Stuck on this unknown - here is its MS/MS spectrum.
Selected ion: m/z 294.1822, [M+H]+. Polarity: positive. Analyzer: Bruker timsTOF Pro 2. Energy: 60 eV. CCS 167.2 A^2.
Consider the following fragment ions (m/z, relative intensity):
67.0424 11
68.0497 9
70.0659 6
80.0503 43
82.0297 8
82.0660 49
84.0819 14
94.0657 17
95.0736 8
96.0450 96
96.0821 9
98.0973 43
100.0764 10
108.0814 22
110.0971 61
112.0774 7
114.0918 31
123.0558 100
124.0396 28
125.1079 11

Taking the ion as [M+H]+, the neutral mass is 294.1822 - 1.0073 = 293.1749 Da.
14 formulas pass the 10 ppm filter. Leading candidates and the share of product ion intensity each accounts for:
C8H23N9OS +1.0 ppm, 75%
C15H23N3O3 +3.3 ppm, 97%
C9H24N7O2P +6.9 ppm, 75%
C8H20FN9O2 +8.6 ppm, 75%
Since C15H23N3O3 explains more fragment intensity than any rival, it was chosen (+3.3 ppm, RDBE 6).
Sub-formulas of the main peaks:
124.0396 C6H6NO2+, loss of C9H18N2O
123.0558 C6H7N2O+, loss of C9H17NO2
114.0918 C6H12NO+, loss of C9H12N2O2
110.0971 C7H12N+, loss of C8H12N2O3
108.0814 C7H10N+, loss of C8H14N2O3
98.0973 C6H12N+, loss of C9H12N2O3
96.0450 C5H6NO+, loss of C10H18N2O2
82.0660 C5H8N+, loss of C10H16N2O3
80.0503 C5H6N+, loss of C10H18N2O3
Fragments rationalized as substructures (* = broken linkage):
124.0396 *C(=O)Cc1cc(C)on1
110.0971 *C1CCN(CC)CC1*
108.0814 *C1CCN(CC)CC1*
96.0450 *Cc1cc(C)on1
The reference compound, CCN1CCC2OCCN(C(=O)Cc3cc(C)on3)C2C1, has the formula C15H23N3O3.
The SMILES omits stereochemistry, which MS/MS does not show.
